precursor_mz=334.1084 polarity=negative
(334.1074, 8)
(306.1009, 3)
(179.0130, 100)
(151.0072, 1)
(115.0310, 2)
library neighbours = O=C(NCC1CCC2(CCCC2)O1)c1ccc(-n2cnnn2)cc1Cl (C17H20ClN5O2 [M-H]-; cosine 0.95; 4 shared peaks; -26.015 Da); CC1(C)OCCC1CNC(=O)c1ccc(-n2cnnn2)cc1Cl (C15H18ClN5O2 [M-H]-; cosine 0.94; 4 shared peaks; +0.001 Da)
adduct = [M-H]-
formula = C15H18ClN5O2
fragments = 179.0130 C7H4ClN4-
groups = amide; benzene ring; aryl chloride
smiles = CC1(C)CCC(CNC(=O)c2ccc(-n3cnnn3)cc2Cl)O1
name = 2-chloro-N-[(5,5-dimethyloxolan-2-yl)methyl]-4-(1H-1,2,3,4-tetrazol-1-yl)benzamide
instrument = Bruker timsTOF Pro 2
collision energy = 20 eV
ccs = 184.4
